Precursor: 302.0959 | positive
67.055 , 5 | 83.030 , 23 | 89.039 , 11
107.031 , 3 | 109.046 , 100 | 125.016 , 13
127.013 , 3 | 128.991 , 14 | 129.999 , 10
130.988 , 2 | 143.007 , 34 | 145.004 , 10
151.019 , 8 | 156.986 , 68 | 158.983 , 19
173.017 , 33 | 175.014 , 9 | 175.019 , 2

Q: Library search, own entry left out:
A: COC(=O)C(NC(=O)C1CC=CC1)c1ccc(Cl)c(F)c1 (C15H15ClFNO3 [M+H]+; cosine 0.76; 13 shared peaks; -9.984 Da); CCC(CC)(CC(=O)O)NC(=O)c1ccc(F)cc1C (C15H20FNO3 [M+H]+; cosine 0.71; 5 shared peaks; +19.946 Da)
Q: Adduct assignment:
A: [M+H]+
Q: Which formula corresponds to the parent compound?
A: C14H17ClFNO3
Q: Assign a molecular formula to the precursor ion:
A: C14H18ClFNO3+
Q: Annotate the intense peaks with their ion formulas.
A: 173.017 C8H7ClFO+; 156.986 C7H3ClFO+; 151.019 C8H4FO2+; 143.007 C7H5ClF+; 129.999 C6H4ClF+; 128.991 C6H3ClF+; 109.046 C7H6F+; 67.055 C5H7+
Q: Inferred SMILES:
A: COC(=O)C(NC1CCCOC1)c1ccc(Cl)c(F)c1
Q: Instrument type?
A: Bruker timsTOF Pro 2
Q: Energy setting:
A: 60 eV
Q: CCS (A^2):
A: 168.2
